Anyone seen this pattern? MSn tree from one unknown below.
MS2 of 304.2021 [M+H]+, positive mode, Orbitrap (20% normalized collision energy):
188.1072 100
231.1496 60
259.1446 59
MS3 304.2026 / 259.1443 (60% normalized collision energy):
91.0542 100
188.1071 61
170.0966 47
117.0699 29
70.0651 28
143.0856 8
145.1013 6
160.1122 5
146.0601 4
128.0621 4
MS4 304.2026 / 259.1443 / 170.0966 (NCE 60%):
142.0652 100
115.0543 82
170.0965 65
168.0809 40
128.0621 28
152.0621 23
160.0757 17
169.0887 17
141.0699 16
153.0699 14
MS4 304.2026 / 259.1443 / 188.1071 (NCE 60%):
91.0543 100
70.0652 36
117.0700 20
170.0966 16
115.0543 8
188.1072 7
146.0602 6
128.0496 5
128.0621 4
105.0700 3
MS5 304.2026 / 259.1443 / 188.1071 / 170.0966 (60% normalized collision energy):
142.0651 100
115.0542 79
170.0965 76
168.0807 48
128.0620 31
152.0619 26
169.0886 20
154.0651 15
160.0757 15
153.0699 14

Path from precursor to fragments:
C17H26N3O2+, minus C2H7N gives C15H19N2O2+, minus C3H7NO2 gives C12H12N+
C17H26N3O2+, minus C2H7N gives C15H19N2O2+, minus C3H5NO gives C12H14NO+, minus H2O gives C12H12N+
Best-fit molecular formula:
C17H25N3O2
Propose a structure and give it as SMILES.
CC(NC(=O)N1CCCC1Cc1ccccc1)C(=O)N(C)C
